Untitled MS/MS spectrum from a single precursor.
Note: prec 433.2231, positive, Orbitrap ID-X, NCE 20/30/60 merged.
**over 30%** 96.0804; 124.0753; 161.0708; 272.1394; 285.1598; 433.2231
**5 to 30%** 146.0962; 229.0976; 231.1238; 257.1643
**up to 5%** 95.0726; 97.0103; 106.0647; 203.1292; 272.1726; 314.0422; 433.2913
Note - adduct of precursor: [M+H]+. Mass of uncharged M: 432.2161. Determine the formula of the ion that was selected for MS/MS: C25H29N4O3+. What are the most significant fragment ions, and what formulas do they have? 272.1394 C15H18N3O2+; 257.1643 C16H21N2O+; 229.0976 C13H13N2O2+; 161.0708 C9H9N2O+; 146.0962 C10H12N+; 124.0753 C7H10NO+; 96.0804 C6H10N+; 95.0726 C6H9N+. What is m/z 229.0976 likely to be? C13H13N2O2+. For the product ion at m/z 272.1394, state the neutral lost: C10H11NO. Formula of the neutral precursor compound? C25H28N4O3. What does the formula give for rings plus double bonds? 14. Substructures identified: amide; methoxy; tertiary amine; benzene ring; piperidine. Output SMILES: COc1ccc(-c2noc(C3CCN(CC(=O)Nc4ccc5c(c4)CCC5)CC3)n2)cc1.
